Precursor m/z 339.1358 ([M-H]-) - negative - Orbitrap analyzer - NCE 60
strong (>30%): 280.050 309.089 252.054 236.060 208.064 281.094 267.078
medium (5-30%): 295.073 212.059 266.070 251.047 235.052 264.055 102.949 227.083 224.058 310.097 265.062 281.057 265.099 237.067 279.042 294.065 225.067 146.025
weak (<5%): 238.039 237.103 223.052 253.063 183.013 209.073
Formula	C19H20N2O4
Fragments	310.097 C17H14N2O4-, 309.089 C17H13N2O4-, 295.073 C16H11N2O4-, 281.094 C16H13N2O3-, 267.078 C15H11N2O3-, 266.070 C15H10N2O3-, 265.099 C16H13N2O2-, 265.062 C15H9N2O3-
Smiles	CCOc1ccc(-c2[nH]ncc2-c2ccc(OC)c(OC)c2)c(O)c1
